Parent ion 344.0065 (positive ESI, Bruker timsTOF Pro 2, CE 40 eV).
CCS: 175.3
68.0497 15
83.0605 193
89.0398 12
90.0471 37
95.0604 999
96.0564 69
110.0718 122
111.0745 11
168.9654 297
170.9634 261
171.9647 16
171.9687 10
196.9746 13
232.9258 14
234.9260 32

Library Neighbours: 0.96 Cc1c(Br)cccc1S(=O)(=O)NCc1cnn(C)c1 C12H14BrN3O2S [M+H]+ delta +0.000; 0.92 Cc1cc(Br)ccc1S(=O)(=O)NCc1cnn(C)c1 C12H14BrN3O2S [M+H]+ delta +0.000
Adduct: [M+H]+
Neutral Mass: 342.9990
Formula: C12H14BrN3O2S
Rdbe: 7
Smiles: Cc1cc(Br)cc(S(=O)(=O)NCc2cnn(C)c2)c1
